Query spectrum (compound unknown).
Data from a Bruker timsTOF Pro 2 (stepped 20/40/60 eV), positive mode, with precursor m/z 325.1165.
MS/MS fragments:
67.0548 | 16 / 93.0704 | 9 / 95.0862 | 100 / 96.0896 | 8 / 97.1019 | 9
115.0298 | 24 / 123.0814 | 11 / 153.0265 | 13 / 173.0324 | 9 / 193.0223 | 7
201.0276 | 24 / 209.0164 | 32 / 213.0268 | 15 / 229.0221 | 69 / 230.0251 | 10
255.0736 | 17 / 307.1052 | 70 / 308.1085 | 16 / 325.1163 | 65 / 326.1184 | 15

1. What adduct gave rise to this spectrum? [M+H]+
2. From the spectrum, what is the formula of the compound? C16H15F3N2O2
3. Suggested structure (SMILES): C1CC1C(C(=O)Nc1cccc2oc(C(F)(F)F)nc12)C1CC1
